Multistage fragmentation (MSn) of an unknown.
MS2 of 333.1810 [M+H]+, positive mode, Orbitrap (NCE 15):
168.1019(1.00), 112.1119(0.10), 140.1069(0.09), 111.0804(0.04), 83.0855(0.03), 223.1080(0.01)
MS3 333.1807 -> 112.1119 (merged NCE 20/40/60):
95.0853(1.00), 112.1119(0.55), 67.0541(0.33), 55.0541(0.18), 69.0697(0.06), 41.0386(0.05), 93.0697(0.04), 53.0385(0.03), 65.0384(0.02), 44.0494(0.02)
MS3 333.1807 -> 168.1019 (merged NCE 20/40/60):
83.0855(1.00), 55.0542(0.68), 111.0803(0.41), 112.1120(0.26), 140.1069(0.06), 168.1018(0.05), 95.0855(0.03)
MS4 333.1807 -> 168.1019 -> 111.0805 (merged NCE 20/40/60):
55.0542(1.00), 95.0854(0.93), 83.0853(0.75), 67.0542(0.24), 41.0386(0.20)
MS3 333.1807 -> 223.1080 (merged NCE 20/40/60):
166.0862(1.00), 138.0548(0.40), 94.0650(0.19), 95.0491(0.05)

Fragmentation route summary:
C18H25N2O4+ -(C11H11NO4)-> C7H14N+
C18H25N2O4+ -(C9H11NO2)-> C9H14NO2+ -(C2H3NO)-> C7H11O+
C18H25N2O4+ -(C7H10O)-> C11H15N2O3+
1. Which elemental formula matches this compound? C18H24N2O4
2. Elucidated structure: CCOC(=O)c1cccc(NC(=O)CNC(=O)C2CCCCC2)c1
